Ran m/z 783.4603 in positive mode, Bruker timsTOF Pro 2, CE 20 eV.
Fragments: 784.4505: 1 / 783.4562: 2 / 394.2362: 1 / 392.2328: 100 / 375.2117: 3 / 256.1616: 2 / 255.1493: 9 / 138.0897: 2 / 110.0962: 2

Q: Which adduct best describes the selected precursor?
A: [2M+H]+
Q: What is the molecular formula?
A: C24H29N3O2
Q: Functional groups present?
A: amide, primary amine, benzene ring
Q: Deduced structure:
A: CCN(C(=O)Cc1ccc(NC(=O)C2(N)CC3(CCC3)C2)cc1)c1ccccc1
